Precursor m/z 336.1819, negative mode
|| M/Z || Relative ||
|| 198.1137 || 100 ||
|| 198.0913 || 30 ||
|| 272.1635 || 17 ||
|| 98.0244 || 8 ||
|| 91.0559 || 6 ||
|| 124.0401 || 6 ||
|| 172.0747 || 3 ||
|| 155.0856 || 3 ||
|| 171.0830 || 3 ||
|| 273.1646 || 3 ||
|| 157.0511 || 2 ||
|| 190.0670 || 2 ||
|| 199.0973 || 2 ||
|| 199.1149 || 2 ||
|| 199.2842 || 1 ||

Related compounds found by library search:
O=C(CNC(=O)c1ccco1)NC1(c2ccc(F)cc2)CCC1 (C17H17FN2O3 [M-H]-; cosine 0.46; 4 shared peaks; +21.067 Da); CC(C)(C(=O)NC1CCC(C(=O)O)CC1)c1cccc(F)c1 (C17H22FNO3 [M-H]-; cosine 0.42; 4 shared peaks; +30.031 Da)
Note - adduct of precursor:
[M+HCOO]-
What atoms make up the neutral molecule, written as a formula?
C17H25NO3
Precursor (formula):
C18H26NO5-
Annotate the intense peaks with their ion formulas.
272.1635 C17H22NO2-, 198.1137 C10H16NO3-, 198.0913 C13H12NO-, 124.0401 C6H6NO2-, 98.0244 C4H4NO2-, 91.0559 C7H7-
SMILES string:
CC(C)(C)OC1CC(NC(=O)C(O)Cc2ccccc2)C1
MS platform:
Bruker timsTOF Pro 2
Which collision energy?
40 eV
Collision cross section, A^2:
186.5
